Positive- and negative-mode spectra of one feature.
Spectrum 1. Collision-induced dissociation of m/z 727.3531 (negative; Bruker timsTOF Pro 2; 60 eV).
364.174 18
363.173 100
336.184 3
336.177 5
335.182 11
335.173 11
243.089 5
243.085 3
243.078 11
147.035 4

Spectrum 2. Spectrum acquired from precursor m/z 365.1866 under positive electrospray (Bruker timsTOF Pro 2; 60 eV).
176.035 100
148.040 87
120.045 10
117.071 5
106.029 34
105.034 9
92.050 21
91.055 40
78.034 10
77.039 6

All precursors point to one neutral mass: 364.1802 from 727.3531 as [2M-H]-; 364.1793 from 365.1866 as [M+H]+.
{"formula": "C22H24N2O3", "fragments": "from the [2M-H]- precursor, 363.173 C22H23N2O3-, 243.078 C13H11N2O3-", "smiles": "CCC(c1ccccc1)C1CCCN1C(=O)c1ccc2c(c1)NC(=O)CO2", "name": "6-[2-(1-phenylpropyl)pyrrolidine-1-carbonyl]-3,4-dihydro-2H-1,4-benzoxazin-3-one"}
